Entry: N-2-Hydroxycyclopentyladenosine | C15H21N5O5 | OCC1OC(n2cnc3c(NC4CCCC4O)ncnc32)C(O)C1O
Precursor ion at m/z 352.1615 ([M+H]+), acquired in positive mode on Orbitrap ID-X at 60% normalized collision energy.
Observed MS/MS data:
67.0540	12	C5H7+
136.0617	74	C5H6N5+
148.0617	3	C6H6N5+
202.1090	100	C10H12N5+
220.1198	27	C10H14N5O+
